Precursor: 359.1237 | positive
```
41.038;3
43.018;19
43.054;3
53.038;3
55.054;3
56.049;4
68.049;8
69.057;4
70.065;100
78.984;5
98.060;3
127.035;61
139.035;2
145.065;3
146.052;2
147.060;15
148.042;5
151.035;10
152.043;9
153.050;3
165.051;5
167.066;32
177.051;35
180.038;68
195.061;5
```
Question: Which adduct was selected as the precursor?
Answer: [M+H]+
Question: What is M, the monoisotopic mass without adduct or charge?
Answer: 358.1163
Question: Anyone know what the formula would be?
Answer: C16H20F2N2O3S
Question: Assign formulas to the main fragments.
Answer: 180.038 C10H6F2O+; 167.066 C10H9F2+; 152.043 C9H6F2+; 151.035 C9H5F2+; 147.060 C10H8F+; 127.035 C7H5F2+; 70.065 C4H8N+; 43.018 C2H3O+
Question: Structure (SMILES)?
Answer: CC1(c2ccc(F)c(F)c2)CC1C(=O)NC1CC(NS(C)(=O)=O)C1
Question: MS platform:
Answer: Orbitrap ID-X
Question: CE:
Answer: 60% (normalized)
